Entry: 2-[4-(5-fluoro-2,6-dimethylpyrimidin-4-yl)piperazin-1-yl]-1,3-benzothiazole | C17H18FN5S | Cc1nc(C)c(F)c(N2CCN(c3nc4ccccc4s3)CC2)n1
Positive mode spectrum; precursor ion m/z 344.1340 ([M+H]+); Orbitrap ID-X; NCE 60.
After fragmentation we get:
m/z 100.0556(43) 109.0106(66) 125.0509(92) 127.0666(53) 136.0216(102) 140.0746(37) 141.0822(317) 148.0869(78) 150.0372(150) 168.0933(794) 175.0327(65) 177.0483(223) 179.0275(45) 188.0404(47) 194.1089(56) 203.0639(1000).
